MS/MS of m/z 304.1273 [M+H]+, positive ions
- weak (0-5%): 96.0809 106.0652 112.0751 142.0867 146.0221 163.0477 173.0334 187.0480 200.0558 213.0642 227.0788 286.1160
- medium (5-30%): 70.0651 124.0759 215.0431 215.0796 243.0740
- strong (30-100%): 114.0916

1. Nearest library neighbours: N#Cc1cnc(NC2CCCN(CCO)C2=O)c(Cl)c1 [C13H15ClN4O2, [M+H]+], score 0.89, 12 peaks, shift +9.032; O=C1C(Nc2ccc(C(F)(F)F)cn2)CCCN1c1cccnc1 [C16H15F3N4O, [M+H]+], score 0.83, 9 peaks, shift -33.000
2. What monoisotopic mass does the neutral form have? 303.1195
3. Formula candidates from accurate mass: C9H22ClN3O6 (+1.0 ppm), C13H16F3N3O2 (+1.9 ppm), C10H23ClFN3O2S (+5.5 ppm), C9H23FN3O3PS (+6.1 ppm); 33 CHNOPSFCl formulas within 10 ppm
4. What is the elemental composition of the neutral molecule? C13H16F3N3O2
5. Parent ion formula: C13H17F3N3O2+
6. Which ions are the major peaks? 286.1160 C13H15F3N3O+; 243.0740 C11H10F3N2O+; 215.0796 C10H10F3N2+; 215.0431 C9H6F3N2O+; 146.0221 C6H3F3N+; 124.0759 C7H10NO+; 114.0916 C6H12NO+; 70.0651 C4H8N+
7. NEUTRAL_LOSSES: H2O (water) to 286.1160
8. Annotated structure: O=C1C(Nc2ccc(C(F)(F)F)cn2)CCCN1CCO
9. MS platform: Bruker timsTOF Pro 2
10. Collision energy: 40 eV
11. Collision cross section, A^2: 164.9
